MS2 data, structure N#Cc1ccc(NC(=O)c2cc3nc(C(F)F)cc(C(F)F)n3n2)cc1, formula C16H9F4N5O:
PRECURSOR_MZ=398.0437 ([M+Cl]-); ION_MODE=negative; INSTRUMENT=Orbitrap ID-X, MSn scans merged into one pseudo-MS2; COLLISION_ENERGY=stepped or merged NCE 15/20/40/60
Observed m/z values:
65.0142 12
138.0092 7
151.0106 21
158.0152 18
178.0213 6
218.0335 100
362.0650 35
